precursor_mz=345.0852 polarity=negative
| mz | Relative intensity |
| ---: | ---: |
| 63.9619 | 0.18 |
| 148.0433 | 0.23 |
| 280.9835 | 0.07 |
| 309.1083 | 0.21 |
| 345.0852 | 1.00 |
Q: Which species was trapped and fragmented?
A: [M+Cl]-
Q: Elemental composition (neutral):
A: C12H20F2N2O3S
Q: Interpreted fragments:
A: 309.1083 C12H19F2N2O3S-, 148.0433 C5H10NO2S-, 63.9619 O2S-
Q: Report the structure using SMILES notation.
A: O=C(NC1CCC(F)(F)CC1)N1CCCS(=O)(=O)CC1
Q: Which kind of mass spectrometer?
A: Orbitrap ID-X
Q: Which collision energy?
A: NCE 20/30/60 merged
